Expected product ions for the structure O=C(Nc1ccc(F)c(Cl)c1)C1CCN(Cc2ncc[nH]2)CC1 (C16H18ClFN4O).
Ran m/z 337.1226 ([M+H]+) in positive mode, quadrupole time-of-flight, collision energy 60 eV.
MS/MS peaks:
81.045 645
81.057 106
84.081 357
94.066 378
96.081 749
112.076 230
144.002 999
158.018 244
171.996 353
172.033 193
183.997 192
190.067 136
226.043 294
240.059 138
Collision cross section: 179.7
